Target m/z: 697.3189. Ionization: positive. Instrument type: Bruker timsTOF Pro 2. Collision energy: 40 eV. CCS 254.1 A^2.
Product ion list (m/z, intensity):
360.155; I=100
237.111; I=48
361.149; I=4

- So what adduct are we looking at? [2M+Na]+
- What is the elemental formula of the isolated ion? C34H38N14NaO2+
- what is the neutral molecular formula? C17H19N7O
- Rings/DBs: 12
- SMILES: Cn1ccc(NC(=O)N2CCCC2c2nc(-c3ccccc3)n[nH]2)n1
